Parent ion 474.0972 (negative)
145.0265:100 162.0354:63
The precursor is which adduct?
[M+Cl]-
Formulas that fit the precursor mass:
C21H21ClF3N3O2 (+0.8 ppm), C16H19ClFN9O3 (-1.2 ppm), C15H23ClFN5O7 (+1.8 ppm); 118 CHNOPSFCl formulas within 5 ppm
Which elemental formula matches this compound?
C21H21ClF3N3O2
What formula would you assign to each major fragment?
145.0265 C7H4F3-
Connectivity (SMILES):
O=C(CNC(=O)c1cccc(C(F)(F)F)c1)NC1CCN(Cc2ccc(Cl)cc2)C1
Best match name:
CCR2 antagonist 4
Which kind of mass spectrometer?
Orbitrap ID-X
CE:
60% (normalized)
